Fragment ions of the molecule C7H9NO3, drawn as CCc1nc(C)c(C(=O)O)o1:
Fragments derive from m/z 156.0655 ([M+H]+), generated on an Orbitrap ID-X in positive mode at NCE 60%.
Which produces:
Abundant, 30-100%: 97.0519 42.0337 | Less abundant, 5-30%: 141.0418 112.0754 69.0570 68.0492 67.0413 57.0332 56.0492 55.0176 54.0336 41.0259
